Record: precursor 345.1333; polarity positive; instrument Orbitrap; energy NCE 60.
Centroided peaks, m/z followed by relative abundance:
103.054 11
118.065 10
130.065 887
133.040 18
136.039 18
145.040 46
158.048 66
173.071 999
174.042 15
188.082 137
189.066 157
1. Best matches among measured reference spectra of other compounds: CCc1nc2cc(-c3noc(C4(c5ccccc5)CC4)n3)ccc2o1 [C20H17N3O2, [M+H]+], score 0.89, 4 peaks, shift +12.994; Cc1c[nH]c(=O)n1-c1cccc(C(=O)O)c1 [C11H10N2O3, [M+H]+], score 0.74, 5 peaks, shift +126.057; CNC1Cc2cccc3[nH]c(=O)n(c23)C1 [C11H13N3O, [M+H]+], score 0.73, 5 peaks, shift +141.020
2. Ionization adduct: [M+H]+
3. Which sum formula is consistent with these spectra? C20H16N4O2
4. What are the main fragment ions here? 188.082 C10H10N3O+, 130.065 C9H8N+
5. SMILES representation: CCc1nc2cc(-c3noc(Cc4c[nH]c5ccccc45)n3)ccc2o1
6. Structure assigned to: 2-ETHYL-5-{5-[(1H-INDOL-3-YL)METHYL]-1,2,4-OXADIAZOL-3-YL}-1,3-BENZOXAZOLE
